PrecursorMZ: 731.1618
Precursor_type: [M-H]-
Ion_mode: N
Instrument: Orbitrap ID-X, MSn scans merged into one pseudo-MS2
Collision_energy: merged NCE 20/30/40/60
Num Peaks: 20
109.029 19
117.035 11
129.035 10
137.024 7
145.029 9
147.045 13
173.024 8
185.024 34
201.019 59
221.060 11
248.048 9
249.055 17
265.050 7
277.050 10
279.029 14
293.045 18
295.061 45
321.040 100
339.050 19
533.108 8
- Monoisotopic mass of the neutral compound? 732.1690
- Product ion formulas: 321.040 C18H9O6-; 295.061 C17H11O5-; 201.019 C11H5O4-
- Which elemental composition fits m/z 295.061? C17H11O5-
- What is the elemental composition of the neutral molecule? C37H32O16
- Class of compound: Phenylpropanoids and polyketides > 2-arylbenzofuran flavonoids
- SMILES: COC(=O)C(Cc1ccc(O)c(O)c1)OC(=O)C=Cc1ccc(O)c2c1C(C(=O)OC(Cc1ccc(O)c(O)c1)C(=O)O)C(c1ccc(O)c(O)c1)O2
- Annotated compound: 9'-Methyl lithospermate B
